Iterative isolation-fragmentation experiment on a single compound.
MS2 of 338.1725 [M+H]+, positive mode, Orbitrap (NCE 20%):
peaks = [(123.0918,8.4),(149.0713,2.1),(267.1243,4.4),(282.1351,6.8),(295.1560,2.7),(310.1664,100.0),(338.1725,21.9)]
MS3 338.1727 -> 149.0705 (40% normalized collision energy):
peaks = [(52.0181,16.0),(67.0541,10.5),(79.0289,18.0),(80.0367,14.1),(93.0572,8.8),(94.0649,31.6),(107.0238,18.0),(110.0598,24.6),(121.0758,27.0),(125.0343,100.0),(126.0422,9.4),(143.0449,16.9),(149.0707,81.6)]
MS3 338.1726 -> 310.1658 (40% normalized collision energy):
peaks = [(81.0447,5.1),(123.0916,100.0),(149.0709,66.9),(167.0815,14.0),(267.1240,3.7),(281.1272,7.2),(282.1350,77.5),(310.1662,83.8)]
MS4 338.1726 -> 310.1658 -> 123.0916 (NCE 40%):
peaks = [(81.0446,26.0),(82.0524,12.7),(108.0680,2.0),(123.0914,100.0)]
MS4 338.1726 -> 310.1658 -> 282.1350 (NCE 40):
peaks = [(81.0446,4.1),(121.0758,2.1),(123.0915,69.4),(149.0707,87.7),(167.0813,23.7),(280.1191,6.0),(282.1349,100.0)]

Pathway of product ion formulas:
C17H20N7O+ -(C9H11N5)-> C8H9N2O+
C17H20N7O+ -(N2)-> C17H20N5O+ -(C10H9N3O)-> C7H11N2+
C17H20N7O+ -(N2)-> C17H20N5O+ -(C2H4)-> C15H16N5O+
formula: C17H19N7O
smiles: CCn1nnnc1-c1cccc(NC(=O)c2cnc3n2CCCC3)c1
